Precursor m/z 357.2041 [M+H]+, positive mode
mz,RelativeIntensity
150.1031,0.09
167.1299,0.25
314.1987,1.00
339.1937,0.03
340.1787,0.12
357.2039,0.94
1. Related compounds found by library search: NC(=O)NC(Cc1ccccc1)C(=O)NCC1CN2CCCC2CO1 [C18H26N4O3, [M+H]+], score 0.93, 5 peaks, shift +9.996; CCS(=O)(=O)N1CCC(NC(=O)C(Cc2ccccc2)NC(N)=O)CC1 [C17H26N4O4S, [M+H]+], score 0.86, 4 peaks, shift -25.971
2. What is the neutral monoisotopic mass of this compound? 356.1961
3. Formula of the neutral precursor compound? C18H24N6O2
4. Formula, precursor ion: C18H25N6O2+
5. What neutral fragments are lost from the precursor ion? H3N (ammonia) to 340.1787, CHNO (isocyanic acid) to 314.1987
6. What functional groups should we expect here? amide; urea; benzene ring
7. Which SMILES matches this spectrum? CCc1nc2n(n1)CCCC2NC(=O)C(Cc1ccccc1)NC(N)=O
8. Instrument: Bruker timsTOF Pro 2
9. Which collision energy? 20 eV
10. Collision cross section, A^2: 183.4
